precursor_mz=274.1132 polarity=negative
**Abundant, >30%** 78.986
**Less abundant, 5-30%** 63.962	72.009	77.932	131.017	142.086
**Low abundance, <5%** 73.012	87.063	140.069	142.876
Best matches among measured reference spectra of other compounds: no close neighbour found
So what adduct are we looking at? [M-H]-
Identify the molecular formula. C12H21NO4S
Identify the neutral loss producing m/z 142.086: C5H8O2S
Any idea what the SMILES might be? CC1CC(C)C(C(=O)NC2(C)CCS(=O)(=O)C2)O1
Instrument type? Bruker timsTOF Pro 2
Which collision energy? 40 eV
CCS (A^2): 161.0
